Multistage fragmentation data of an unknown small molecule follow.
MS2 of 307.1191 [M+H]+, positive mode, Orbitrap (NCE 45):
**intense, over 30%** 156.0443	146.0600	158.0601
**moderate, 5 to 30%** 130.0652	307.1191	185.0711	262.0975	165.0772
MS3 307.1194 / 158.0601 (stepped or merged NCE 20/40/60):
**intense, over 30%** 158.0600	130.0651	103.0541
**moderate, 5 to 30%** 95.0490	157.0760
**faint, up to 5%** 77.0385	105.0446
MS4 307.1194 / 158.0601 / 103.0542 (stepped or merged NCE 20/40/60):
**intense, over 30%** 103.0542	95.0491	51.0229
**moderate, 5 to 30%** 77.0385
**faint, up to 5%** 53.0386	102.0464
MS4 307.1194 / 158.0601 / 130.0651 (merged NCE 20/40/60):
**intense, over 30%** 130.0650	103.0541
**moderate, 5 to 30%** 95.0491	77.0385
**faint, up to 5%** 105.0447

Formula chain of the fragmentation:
C17H15N4O2+, minus C7H7N3O gives C10H8NO+, minus C2HNO gives C8H7+
C17H15N4O2+, minus C7H7N3O gives C10H8NO+, minus CO gives C9H8N+
formula: C17H14N4O2
smiles: C1CN(C(=O)c2cncc3ccccc23)Cc2nc[nH]c(=O)c21
